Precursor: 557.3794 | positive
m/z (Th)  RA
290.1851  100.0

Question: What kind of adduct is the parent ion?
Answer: [2M+Na]+
Question: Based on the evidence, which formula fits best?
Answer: C14H25N3O2
Question: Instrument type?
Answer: Bruker timsTOF Pro 2
Question: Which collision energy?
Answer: 60 eV
Question: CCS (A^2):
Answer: 247.2
